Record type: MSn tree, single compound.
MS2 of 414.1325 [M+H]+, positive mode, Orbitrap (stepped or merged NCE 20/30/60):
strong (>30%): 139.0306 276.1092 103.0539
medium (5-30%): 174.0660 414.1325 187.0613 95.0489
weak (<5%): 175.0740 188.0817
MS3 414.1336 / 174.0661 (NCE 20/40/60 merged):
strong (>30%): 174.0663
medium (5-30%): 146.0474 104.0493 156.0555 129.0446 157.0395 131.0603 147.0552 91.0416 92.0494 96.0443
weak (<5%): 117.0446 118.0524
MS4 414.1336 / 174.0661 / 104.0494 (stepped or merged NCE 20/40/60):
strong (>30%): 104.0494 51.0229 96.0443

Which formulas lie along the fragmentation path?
C20H21ClN5O3+, minus C11H13ClN2O2 gives C9H8N3O+, minus C2H2N2O gives C7H6N+
Formula: C20H20ClN5O3. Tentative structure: [O-][N+](=O)c1cc2c(=O)[nH]cnc2cc1N1CCN(C(C)c2ccccc2Cl)CC1.
